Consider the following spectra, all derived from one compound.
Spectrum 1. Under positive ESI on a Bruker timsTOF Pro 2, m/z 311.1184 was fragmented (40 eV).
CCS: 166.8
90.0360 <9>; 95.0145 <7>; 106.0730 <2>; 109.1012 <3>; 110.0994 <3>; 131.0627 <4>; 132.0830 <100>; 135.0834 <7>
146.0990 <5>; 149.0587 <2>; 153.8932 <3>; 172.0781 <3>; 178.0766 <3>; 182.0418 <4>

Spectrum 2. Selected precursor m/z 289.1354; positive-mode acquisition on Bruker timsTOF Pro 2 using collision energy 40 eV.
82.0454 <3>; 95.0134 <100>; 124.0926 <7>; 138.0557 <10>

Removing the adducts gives 288.1292 from 311.1184 as [M+Na]+; 288.1281 from 289.1354 as [M+H]+.
1. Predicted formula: C13H18F2N2O3
2. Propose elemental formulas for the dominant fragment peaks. from the [M+Na]+ precursor, 146.0990 C7H13FNO+; 132.0830 C6H11FNO+; 131.0627 C5H8FN2O+; 90.0360 C3H5FNO+
3. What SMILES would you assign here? CCCN(CC(F)F)C(=O)C(C)NC(=O)c1ccoc1
